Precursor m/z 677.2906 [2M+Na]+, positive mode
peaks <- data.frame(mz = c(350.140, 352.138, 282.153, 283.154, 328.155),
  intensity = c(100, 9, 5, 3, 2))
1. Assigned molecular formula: C16H25NO4S
2. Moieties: carboxylic acid, sulfonamide, benzene ring
3. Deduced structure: C(=O)(O)C(CC(C)C)NS(=O)(=O)c1ccc(C(C)(C)C)cc1
4. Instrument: Bruker timsTOF Pro 2
5. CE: 40 eV
6. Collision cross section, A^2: 272.4
